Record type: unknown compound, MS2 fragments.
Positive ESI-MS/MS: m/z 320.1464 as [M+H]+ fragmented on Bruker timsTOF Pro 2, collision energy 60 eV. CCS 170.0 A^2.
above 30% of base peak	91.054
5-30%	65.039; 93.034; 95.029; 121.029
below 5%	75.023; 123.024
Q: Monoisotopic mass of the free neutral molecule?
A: 319.1384
Q: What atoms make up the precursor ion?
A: C18H20F2NO2+
Q: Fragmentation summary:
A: 121.029 C7H5O2+, 95.029 C6H4F+, 93.034 C6H5O+, 91.054 C7H7+, 65.039 C5H5+
Q: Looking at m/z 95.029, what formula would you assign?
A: C6H4F+
Q: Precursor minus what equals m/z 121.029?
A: C11H15F2N
Q: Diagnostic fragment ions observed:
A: 91.054 = benzyl/tropylium
Q: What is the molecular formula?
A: C18H19F2NO2
Q: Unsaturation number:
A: 9
Q: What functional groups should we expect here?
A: amide, benzene ring
Q: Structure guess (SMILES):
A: c1ccc(C(=O)NCC(CC)c2ccccc2)c(OC(F)F)c1
